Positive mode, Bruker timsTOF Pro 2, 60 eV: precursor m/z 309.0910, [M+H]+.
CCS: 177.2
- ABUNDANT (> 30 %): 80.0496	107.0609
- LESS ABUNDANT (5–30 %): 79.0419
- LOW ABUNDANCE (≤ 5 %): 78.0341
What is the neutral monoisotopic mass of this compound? 308.0831
Annotation, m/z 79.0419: C5H5N+
What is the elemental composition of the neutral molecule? C14H16N2O4S
Rings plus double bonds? 8
Which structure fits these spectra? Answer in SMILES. COc1ccc(S(=O)(=O)NCc2ccncc2)cc1OC
Proposed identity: 3,4-dimethoxy-N-[(pyridin-4-yl)methyl]benzene-1-sulfonamide
